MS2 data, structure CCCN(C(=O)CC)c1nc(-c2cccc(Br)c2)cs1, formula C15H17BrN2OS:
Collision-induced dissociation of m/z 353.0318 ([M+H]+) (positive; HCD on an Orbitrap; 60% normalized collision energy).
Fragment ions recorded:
**>30%** 176.041,254.959 [C9H8BrN2S+]
**5-30%** 56.050 [C3H6N+],134.019,297.006 [C12H14BrN2S+]
**<5%** 149.030,189.048,253.951 [C9H7BrN2S+]
